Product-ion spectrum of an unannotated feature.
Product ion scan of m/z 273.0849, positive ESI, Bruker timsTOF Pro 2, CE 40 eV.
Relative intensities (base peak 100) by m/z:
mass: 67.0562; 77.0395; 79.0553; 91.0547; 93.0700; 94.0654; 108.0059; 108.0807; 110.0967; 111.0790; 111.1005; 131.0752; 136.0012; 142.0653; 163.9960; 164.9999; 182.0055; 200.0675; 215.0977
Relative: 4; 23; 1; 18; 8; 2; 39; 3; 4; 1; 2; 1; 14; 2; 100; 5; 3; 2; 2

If [M+H-NH3]+ is correct, the neutral compound is 273.0849 + 16.0193 = 289.1042 Da.
Accurate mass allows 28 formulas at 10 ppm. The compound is C12H14F3N3O2 (+1.2 ppm, 6 rings plus double bonds).
What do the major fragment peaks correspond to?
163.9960 C5HF3NO2+, loss of C7H11N
136.0012 C4HF3NO+, loss of C8H11NO
110.0967 C7H12N+, loss of C5F3NO2
108.0059 C3HF3N+, loss of C9H11NO2
93.0700 C7H9+, loss of C5H3F3N2O2
91.0547 C7H7+, loss of C5H5F3N2O2
67.0562 C5H7+, loss of C7H5F3N2O2
Structure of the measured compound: N-{3-aminospiro[3.3]heptan-1-yl}-2-(trifluoromethyl)-1,3-oxazole-4-carboxamide, C12H14F3N3O2, NC1CC(NC(=O)c2coc(C(F)(F)F)n2)C12CCC2.
